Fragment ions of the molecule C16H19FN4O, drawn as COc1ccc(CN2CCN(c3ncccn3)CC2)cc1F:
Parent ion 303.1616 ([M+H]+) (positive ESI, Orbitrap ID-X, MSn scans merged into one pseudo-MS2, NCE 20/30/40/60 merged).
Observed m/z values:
M/Z | norm. int. | ion
:--- | :--- | :---
51.023 | 82 | C4H3+
77.038 | 53 | C6H5+
95.049 | 41 | 
96.037 | 79 | C6H5F+
105.033 | 72 | C7H5O+
139.055 | 999 | C8H8FO+
163.098 | 36 | C8H11N4+
303.162 | 69 | C16H20FN4O+
